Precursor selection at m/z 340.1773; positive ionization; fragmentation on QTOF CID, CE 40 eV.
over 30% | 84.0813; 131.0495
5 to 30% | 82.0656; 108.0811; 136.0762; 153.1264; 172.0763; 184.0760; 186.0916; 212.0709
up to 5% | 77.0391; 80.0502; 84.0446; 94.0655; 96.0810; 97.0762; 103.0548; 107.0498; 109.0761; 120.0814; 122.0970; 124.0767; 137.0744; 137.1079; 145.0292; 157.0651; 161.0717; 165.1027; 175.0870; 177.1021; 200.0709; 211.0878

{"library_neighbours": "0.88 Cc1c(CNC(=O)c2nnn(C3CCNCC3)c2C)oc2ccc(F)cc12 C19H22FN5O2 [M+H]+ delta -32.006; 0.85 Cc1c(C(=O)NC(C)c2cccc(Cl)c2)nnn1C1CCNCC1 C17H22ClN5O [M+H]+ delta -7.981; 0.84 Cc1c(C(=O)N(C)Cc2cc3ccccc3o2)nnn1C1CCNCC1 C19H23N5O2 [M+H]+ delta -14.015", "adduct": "[M+H]+", "formula": "C18H21N5O2", "smiles": "Cc1c(C(=O)NCc2cc3ccccc3o2)nnn1C1CCNCC1", "name": "N-[(1-benzofuran-2-yl)methyl]-5-methyl-1-(piperidin-4-yl)-1H-1,2,3-triazole-4-carboxamide"}
